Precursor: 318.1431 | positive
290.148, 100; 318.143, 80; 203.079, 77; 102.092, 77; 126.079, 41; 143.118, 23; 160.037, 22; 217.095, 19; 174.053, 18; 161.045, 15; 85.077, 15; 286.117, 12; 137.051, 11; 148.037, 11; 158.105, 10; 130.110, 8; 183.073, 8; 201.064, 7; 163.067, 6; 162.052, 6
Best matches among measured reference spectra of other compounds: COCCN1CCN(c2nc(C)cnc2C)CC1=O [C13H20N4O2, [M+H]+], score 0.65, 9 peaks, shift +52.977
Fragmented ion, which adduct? [M+H]+
Formulas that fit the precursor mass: C16H22ClF2NO (+0.1 ppm), C11H19F4N3O3 (-1.4 ppm), C14H18F3N3O2 (+2.2 ppm), C9H19ClF3N7 (+4.9 ppm); 40 CHNOPSFCl formulas within 10 ppm
Molecular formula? C14H18F3N3O2
Elemental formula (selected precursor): C14H19F3N3O2+
Key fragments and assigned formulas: 290.148 C13H19F3N3O+; 217.095 C10H12F3N2+; 203.079 C9H10F3N2+; 174.053 C8H7F3N+; 160.037 C7H5F3N+; 143.118 C7H15N2O+; 126.079 C6H10N2O+; 102.092 C5H12NO+
Name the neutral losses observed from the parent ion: CO (carbon monoxide) to 290.148
Which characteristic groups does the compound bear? lactam, methoxy, tertiary amine, pyridine, piperazine, trifluoromethyl
Annotated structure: COCCN1CCN(Cc2ncccc2C(F)(F)F)CC1=O
Instrument: Bruker timsTOF Pro 2
Energy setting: 20/40/60 eV combined
Collision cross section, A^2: 168.6
